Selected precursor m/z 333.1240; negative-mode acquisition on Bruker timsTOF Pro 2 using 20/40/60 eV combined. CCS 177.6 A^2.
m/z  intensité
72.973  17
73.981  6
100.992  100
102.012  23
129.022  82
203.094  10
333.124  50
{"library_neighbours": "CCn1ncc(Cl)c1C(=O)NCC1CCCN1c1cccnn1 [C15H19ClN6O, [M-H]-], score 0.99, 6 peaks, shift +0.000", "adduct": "[M-H]-", "neutral_mass": "334.1309", "candidate_formulas": "C15H19ClN6O (+1.2 ppm), C8H21F2N6O4P (-5.1 ppm), C16H22N4S2 (+8.0 ppm), C8H24ClN6O4P (+8.3 ppm); 65 CHNOPSFCl formulas within 10 ppm", "formula": "C15H19ClN6O", "fragments": "203.094 C10H11N4O-; 129.022 C5H6ClN2-; 100.992 C3H2ClN2-", "rdbe": "9", "smiles": "CCn1ncc(Cl)c1C(=O)NC1CCCN(c2cccnn2)C1"}
